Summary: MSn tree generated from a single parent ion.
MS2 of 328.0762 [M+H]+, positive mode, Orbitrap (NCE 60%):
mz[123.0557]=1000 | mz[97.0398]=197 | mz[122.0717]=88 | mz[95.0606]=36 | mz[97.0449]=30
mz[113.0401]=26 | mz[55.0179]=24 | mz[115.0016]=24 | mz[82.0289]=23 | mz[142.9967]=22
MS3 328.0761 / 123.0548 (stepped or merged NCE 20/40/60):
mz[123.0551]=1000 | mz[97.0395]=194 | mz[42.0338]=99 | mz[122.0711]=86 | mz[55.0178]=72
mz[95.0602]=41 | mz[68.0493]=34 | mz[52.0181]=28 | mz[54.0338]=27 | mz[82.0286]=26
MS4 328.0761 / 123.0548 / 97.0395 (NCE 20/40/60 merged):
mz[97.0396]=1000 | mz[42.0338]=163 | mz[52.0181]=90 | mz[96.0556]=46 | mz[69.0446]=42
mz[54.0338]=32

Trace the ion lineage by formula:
C13H15FN3O4S+, minus C7H8FNO3S gives C6H7N2O+, minus C2H2 gives C4H5N2O+
Deduce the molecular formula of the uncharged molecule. C13H14FN3O4S. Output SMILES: COc1ccc(F)cc1S(=O)(=O)NCCn1ncccc1=O.
